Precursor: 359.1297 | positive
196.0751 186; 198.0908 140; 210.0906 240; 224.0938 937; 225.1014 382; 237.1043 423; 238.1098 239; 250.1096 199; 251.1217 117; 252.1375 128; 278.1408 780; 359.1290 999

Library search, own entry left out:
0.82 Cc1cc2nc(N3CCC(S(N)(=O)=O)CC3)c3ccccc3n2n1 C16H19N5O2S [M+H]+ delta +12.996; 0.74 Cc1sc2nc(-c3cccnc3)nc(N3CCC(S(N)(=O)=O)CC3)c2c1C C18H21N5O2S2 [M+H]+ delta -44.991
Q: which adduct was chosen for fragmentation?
[M+H]+
Calculate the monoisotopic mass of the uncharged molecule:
358.1212
Which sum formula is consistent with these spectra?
C16H18N6O2S
Formula, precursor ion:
C16H19N6O2S+
What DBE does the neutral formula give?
11
Substructures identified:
sulfonamide; benzene ring; piperidine; pyrimidine
Identified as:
1-{5-phenyl-[1,2,4]triazolo[1,5-a]pyrimidin-7-yl}piperidine-4-sulfonamide
Proposed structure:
NS(=O)(=O)C1CCN(c2cc(-c3ccccc3)nc3ncnn23)CC1
Instrument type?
Bruker timsTOF Pro 2
Energy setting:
40 eV
CCS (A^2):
182.9
